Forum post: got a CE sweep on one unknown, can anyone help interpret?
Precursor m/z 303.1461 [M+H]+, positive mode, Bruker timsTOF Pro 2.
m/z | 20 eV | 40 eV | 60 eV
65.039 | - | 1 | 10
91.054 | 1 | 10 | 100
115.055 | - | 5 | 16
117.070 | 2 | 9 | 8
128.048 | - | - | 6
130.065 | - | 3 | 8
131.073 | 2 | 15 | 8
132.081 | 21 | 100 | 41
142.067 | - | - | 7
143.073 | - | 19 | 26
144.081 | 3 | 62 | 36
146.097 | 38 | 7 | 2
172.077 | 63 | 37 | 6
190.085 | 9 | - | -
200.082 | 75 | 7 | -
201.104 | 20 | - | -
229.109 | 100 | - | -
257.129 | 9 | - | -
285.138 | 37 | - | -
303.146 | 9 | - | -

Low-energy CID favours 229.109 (C12H13N4O+), whereas high-energy CID favours 91.054 (C7H7+).
{"formula": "C15H18N4O3", "smiles": "Cc1cccc(-n2nnc(C(=O)NCC(C)C(=O)O)c2C)c1"}
